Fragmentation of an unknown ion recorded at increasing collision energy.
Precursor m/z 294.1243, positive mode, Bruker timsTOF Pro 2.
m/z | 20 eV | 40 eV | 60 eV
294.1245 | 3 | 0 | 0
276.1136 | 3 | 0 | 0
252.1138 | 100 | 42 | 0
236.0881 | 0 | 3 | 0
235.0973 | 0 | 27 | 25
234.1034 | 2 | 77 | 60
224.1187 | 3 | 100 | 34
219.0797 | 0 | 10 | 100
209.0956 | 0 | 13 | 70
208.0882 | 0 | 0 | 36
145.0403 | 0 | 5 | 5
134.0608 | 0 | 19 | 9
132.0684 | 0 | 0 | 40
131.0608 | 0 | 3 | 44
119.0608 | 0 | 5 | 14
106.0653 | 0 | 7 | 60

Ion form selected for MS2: [M+H]+. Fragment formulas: 252.1138 C15H14N3O+, 234.1034 C15H12N3+, 224.1187 C14H14N3+, 208.0882 C13H10N3+, 134.0608 C8H8NO+, 131.0608 C8H7N2+, 119.0608 C7H7N2+, 106.0653 C7H8N+. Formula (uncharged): C17H15N3O2. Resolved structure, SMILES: CC(=O)Nc1c(C)cccc1-c1nc2ccccc2nc1O.
